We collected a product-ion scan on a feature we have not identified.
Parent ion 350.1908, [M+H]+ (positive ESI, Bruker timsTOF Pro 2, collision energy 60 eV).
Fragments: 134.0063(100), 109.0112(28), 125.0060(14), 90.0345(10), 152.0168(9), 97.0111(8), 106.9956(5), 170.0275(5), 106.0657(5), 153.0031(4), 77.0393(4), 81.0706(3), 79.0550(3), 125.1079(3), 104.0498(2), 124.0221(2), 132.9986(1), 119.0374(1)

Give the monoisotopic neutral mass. 349.1824. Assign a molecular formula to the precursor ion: C18H28N3O2S+. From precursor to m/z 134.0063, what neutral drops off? C11H24N2O2. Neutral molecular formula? C18H27N3O2S. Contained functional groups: secondary amine; nitrile; sulfonamide; benzene ring. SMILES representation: CC(C)(C)NS(=O)(=O)c1ccccc1CNC1CCCC(C#N)C1.
